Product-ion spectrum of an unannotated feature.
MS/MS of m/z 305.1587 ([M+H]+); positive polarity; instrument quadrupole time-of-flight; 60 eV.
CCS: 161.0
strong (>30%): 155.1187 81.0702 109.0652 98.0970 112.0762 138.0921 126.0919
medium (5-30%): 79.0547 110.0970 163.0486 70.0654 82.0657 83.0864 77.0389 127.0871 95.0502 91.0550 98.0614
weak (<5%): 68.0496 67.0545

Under [M+H]+, neutral M equals 305.1587 - 1.0073 = 304.1514 Da.
For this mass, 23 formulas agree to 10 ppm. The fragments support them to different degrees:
C13H19F3N4O +1.1 ppm, 95%
C11H16N10O +1.9 ppm, 95%
C9H21N8O2P -3.6 ppm, 92%
C10H20N6O5 +6.3 ppm, 95%
C15H20N4O3 -7.0 ppm, 91%
The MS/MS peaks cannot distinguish C13H19F3N4O from C11H16N10O. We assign C13H19F3N4O (+1.1 ppm error, RDBE 5).
Peak-by-peak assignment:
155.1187 C8H15N2O+, loss of C5H5F3N2
112.0762 C6H10NO+, loss of C7H10F3N3
109.0652 C7H9O+, loss of C6H11F3N4
98.0970 C6H12N+, loss of C7H8F3N3O
81.0702 C6H9+, loss of C7H11F3N4O
Putative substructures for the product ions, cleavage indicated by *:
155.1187 *CN1CC(C(N)=O)CCC1C
112.0762 *C(C)CCC(*)C(N)=O
98.0970 *C1CCC(C)N(*)C1
Record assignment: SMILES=CC1CCC(C(N)=O)CN1Cc1nccn1CC(F)(F)F; formula=C13H19F3N4O
